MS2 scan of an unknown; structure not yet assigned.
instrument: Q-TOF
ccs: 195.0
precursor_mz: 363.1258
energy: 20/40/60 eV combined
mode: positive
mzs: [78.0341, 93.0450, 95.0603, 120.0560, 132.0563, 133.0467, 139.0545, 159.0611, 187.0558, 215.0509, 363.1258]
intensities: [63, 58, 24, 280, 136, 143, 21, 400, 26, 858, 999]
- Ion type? [M+H]+
- Which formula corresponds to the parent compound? C20H15FN4O2
- Which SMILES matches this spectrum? O=C(NCc1nnc2ccccn12)c1ccc(Oc2ccc(F)cc2)cc1
- Putative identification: 4-(4-fluorophenoxy)-N-({[1,2,4]triazolo[4,3-a]pyridin-3-yl}methyl)benzamide
